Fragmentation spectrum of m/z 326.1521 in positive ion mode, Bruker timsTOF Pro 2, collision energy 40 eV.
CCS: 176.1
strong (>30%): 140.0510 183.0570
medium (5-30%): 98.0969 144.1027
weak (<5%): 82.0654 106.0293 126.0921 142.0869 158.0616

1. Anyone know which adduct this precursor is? [M+H]+
2. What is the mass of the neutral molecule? 325.1438
3. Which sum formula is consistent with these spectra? C15H20FN3O4
4. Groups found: carboxylic acid, methoxy, urea, pyridine, piperidine, aryl fluoride
5. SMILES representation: C(=O)(NCc1nccc(OC)c1F)N1CCC(C)(C(=O)O)CC1
